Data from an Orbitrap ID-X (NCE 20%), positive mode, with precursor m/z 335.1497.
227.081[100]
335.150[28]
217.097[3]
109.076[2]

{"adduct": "[M+H]+", "neutral_mass": "334.1430", "formula": "C19H18N4O2", "precursor_ion": "C19H19N4O2+", "smiles": "c1(=O)cc(-c2ccc(C)cc2)ncn1CC(=O)NCc1ccncc1"}
